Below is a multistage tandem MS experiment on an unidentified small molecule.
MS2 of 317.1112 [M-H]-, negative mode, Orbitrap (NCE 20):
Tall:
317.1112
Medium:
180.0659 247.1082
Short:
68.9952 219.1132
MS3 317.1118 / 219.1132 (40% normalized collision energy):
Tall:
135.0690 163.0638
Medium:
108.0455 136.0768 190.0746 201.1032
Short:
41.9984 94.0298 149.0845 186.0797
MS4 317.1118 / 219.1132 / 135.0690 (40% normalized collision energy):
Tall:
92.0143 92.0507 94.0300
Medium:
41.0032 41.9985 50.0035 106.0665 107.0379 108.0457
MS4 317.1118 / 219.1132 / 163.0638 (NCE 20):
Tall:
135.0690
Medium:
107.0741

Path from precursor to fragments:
C14H16F3N2O3-, minus C2HF3O gives C12H15N2O2-, minus C4H6NO gives C8H9NO-
C14H16F3N2O3-, minus C2HF3O gives C12H15N2O2-, minus C3H6N gives C9H9NO2-
FORMULA: C14H17F3N2O3
SMILES: CC(C)c1ccc(C(=O)N2CCOC(C(F)(F)F)C2)c(=O)[nH]1
